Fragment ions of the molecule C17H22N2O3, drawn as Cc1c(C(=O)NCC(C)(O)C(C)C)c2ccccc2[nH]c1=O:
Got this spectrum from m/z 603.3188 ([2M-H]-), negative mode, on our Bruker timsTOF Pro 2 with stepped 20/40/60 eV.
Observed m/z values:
strong (>30%): 301.1556 [C17H21N2O3-]
medium (5-30%): 158.0612 [C10H8NO-]
weak (<5%): 187.0876 [C11H11N2O-]
Ion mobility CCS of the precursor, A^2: 249.9
